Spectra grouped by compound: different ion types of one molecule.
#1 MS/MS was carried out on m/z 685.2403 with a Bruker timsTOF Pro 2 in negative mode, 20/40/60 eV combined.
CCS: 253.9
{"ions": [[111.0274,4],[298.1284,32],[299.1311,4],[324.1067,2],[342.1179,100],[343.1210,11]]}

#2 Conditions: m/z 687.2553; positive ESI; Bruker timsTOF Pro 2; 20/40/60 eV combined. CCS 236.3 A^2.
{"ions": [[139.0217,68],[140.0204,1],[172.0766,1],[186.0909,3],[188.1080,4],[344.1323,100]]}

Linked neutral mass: 343.1238 from 685.2403 as [2M-H]-; 343.1240 from 687.2553 as [2M+H]+
Best-fit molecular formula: C19H21NO3S
Give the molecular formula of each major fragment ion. from the [2M+H]+ precursor, 344.1323 C19H22NO3S+, 188.1080 C12H14NO+, 186.0909 C12H12NO+, 139.0217 C7H7OS+
Structural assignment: c1(C)cc(C(=O)N2CC(CCC(=O)O)Cc3ccccc32)c(C)s1
